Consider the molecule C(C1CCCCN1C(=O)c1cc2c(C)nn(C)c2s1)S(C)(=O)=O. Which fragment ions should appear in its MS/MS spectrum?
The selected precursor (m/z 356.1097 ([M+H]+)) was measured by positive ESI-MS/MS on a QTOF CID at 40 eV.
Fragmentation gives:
81.070 : 5, 110.006 : 7,
141.049 : 5, 149.084 : 14,
151.034 : 6, 153.049 : 5,
166.056 : 17, 179.028 : 100,
244.145 : 5, 262.102 : 5,
276.117 : 5, 356.110 : 10
